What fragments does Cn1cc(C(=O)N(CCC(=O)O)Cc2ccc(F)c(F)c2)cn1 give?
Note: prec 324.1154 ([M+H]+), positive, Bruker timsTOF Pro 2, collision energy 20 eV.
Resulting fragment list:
109.0404 = 100
127.0361 = 10
127.0512 = 6
156.0624 = 4
209.0894 = 11
306.1054 = 5
324.1164 = 7
